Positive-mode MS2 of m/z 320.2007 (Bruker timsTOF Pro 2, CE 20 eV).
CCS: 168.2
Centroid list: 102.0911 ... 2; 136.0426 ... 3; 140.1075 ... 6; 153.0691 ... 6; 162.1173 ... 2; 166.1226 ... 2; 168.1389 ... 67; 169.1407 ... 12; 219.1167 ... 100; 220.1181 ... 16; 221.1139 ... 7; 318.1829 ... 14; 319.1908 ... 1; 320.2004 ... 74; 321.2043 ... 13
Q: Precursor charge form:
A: [M+H]+
Q: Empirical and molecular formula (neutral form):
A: C14H29N3O3S
Q: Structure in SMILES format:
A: CCS(=O)(=O)NCCNC1CCCC1N1CCC(OC)C1
